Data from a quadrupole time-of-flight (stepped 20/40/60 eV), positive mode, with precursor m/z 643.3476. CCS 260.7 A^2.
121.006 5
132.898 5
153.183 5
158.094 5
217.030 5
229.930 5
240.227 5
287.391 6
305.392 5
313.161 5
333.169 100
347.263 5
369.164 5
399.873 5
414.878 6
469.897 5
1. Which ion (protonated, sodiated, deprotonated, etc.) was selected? [2M+Na]+
2. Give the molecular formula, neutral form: C18H22N4O
3. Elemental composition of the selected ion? C36H44N8NaO2+
4. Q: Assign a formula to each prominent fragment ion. 333.169 C18H22N4NaO+, 158.094 C9H13NNa+
5. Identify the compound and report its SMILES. CCn1cc(C(=O)N2CC3CCCN3Cc3ccccc32)cn1
